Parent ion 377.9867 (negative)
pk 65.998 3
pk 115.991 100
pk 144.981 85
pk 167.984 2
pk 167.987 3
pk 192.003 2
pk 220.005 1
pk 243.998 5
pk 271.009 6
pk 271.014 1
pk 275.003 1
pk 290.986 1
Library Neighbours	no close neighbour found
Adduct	[M-H]-
Neutral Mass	378.9938
Candidate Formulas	C13H9Cl2F2N3O4 (+0.4 ppm), C13H14ClNO6S2 (-3.0 ppm), C10H6ClF3N7O2P (-5.7 ppm), C15H6FNO10 (-9.5 ppm); 160 CHNOPSFCl formulas within 10 ppm
Formula	C13H9Cl2F2N3O4
Precursor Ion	C13H8Cl2F2N3O4-
Rdbe	9
Name	2-(5-chloro-2,4-dioxo-1,2,3,4-tetrahydropyrimidin-1-yl)-N-[3-chloro-4-(difluoromethoxy)phenyl]acetamide
Smiles	O=C(Cn1cc(Cl)c(=O)[nH]c1=O)Nc1ccc(OC(F)F)c(Cl)c1
Instrument	Bruker timsTOF Pro 2
Collision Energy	40 eV
Ccs	179.2
